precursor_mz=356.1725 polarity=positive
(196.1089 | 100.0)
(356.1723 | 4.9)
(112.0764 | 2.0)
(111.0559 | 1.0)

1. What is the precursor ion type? [M+H]+
2. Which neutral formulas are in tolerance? C18H21N5O3 (+2.2 ppm), C10H26ClN9OS (-4.9 ppm), C18H21F4N3 (-5.5 ppm), C13H21F4N5O2 (+5.9 ppm); 46 CHNOPSFCl formulas within 10 ppm
3. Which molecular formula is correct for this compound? C18H21N5O3
4. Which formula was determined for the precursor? C18H22N5O3+
5. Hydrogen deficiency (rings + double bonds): 11
6. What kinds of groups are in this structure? tertiary amine, benzene ring, morpholine
7. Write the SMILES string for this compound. Cc1nnc(C2CN(Cc3nc(Cc4ccccc4)no3)CC(C)O2)o1
8. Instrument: Bruker timsTOF Pro 2
9. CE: 20 eV
10. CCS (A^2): 175.6
